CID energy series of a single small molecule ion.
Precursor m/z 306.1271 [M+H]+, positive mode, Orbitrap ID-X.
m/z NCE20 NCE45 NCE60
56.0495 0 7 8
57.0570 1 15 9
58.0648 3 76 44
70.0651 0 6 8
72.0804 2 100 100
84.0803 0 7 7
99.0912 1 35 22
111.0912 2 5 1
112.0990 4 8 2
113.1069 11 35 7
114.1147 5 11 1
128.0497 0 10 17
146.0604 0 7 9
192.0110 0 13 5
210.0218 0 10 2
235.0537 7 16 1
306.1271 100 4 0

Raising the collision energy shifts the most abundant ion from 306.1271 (C15H20N3O2S+) to 72.0804 (C4H10N+).
{"fragments": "235.0537 C11H11N2O2S+, 192.0110 C9H6NO2S+, 128.0497 C9H6N+, 114.1147 C6H14N2+, 113.1069 C6H13N2+, 99.0912 C5H11N2+, 72.0804 C4H10N+, 58.0648 C3H8N+", "formula": "C15H19N3O2S", "smiles": "CCN1CCN(S(=O)(=O)c2cccc3cccnc23)CC1"}
